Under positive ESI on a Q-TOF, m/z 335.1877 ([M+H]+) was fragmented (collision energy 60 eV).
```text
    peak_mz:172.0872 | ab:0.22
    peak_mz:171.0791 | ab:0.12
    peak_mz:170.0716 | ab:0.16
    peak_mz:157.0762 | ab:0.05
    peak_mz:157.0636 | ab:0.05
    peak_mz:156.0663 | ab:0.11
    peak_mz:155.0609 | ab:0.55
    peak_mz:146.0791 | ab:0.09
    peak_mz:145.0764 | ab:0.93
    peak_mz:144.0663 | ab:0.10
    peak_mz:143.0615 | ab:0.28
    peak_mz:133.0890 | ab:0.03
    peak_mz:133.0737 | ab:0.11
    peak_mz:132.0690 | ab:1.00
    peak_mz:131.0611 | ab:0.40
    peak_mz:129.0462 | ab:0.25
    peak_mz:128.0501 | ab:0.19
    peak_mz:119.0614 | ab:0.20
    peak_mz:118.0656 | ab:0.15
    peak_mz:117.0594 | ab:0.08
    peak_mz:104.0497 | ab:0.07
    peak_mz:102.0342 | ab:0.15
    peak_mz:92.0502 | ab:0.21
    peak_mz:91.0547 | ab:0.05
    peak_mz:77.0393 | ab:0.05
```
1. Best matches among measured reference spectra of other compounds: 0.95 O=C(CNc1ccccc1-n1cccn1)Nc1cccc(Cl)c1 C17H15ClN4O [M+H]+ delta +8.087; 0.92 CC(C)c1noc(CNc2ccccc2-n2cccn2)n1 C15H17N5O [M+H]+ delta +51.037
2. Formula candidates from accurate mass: C20H22N4O (+3.2 ppm), C12H26N6O3S (+5.1 ppm), C18H32Cl2O (-7.8 ppm), C17H28F2O2S (+7.8 ppm); 30 CHNOPSFCl formulas within 10 ppm
3. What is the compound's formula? C20H22N4O
4. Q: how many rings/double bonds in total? 12
5. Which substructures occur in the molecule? amide; aniline nitrogen; benzene ring; pyrazole
6. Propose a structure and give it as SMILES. c1(C)cc(C)cc(C)c1NC(=O)CNc1ccccc1-n1cccn1
7. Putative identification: 2-{[2-(1H-pyrazol-1-yl)phenyl]amino}-N-(2,4,6-trimethylphenyl)acetamide
